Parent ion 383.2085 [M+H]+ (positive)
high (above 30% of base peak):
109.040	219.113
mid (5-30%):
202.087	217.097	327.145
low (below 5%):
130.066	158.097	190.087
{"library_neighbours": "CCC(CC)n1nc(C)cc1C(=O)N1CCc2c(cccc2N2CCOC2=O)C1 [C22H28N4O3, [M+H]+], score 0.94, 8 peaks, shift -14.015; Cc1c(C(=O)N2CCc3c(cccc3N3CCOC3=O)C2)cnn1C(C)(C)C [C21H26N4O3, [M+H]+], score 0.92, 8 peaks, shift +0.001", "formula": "C21H26N4O3", "name": "3-[2-(1-tert-butyl-5-methyl-1H-pyrazole-3-carbonyl)-1,2,3,4-tetrahydroisoquinolin-5-yl]-1,3-oxazolidin-2-one", "smiles": "Cc1cc(C(=O)N2CCc3c(cccc3N3CCOC3=O)C2)nn1C(C)(C)C", "instrument": "Bruker timsTOF Pro 2", "collision_energy": "40 eV", "ccs": "196.6"}
